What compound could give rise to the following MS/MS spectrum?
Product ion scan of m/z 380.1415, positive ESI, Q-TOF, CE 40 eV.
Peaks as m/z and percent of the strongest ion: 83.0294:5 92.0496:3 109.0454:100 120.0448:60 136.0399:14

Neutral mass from [M+H]+: 380.1415 - 1.0073 = 379.1342 Da.
Elemental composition C21H18FN3O3 (+2.6 ppm, RDBE 14), picked from 114 formulas within 10 ppm.
Assigned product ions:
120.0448 C7H6NO+, loss of C14H13FN2O2
109.0454 C7H6F+, loss of C14H13N3O3; fluorobenzyl
Cleavage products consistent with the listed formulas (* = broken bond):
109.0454 *Cc1ccc(F)cc1
Spectrum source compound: O=c1cc(C)c(C(=O)Nc2ccc(C(=O)NCc3ccc(F)cc3)cc2)c[nH]1, C21H18FN3O3.
